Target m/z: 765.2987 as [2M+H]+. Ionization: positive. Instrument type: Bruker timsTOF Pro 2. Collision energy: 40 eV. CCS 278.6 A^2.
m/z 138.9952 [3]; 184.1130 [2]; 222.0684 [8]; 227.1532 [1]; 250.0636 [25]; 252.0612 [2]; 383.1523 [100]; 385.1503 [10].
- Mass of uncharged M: 382.1448
- what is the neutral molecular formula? C22H23ClN2O2
- Fragment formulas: 383.1523 C22H24ClN2O2+; 250.0636 C13H13ClNO2+; 222.0684 C12H13ClNO+
- Compound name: 1-(4-chlorobenzoyl)-N-(2,3-dihydro-1H-inden-5-yl)piperidine-4-carboxamide
- SMILES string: O=C(Nc1ccc2c(c1)CCC2)C1CCN(C(=O)c2ccc(Cl)cc2)CC1
